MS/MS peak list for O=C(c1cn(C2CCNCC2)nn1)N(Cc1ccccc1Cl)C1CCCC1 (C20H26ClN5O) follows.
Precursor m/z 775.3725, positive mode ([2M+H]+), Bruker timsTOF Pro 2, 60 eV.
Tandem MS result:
[
388.1902 = 8 <C20H27ClN5O+>
320.1274 = 11 <C15H19ClN5O+>
305.1172 = 100 <C15H18ClN4O+>
277.1097 = 6
263.0934 = 5 <C15H11N4O+>
250.1013 = 7
226.1229 = 3
210.1029 = 5
180.0213 = 4 <C9H7ClNO+>
166.0410 = 3 <C9H9ClN+>
165.0120 = 2 <C9H6ClO+>
158.0602 = 6 <C10H8NO+>
151.0833 = 3
125.0154 = 36 <C7H6Cl+>
84.0817 = 65 <C5H10N+>
82.0663 = 9 <C5H8N+>
]
